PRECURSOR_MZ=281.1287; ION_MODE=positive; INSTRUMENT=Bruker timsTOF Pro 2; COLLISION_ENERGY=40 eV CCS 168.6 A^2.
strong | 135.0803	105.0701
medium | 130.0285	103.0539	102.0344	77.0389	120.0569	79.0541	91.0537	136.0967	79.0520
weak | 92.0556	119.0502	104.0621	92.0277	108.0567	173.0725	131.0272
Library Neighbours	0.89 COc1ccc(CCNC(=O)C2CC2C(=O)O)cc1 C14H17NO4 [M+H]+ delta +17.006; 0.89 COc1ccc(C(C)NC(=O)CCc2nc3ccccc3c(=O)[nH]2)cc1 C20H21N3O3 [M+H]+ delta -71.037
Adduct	[M+H]+
Candidate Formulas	C17H16N2O2 (+0.9 ppm), C12H19F3N2S (-2.4 ppm), C15H15F3N2 (+9.6 ppm); 25 CHNOPSFCl formulas within 10 ppm
Formula	C17H16N2O2
Fragments	135.0803 C9H11O+, 130.0285 C8H4NO+, 120.0569 C8H8O+, 105.0701 C8H9+, 103.0539 C8H7+, 102.0344 C7H4N+, 79.0541 C6H7+, 77.0389 C6H5+
Diagnostic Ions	91.0537 = benzyl/tropylium; 77.0389 = phenyl
Smiles	COc1ccc(CCNC(=O)c2ccc(C#N)cc2)cc1
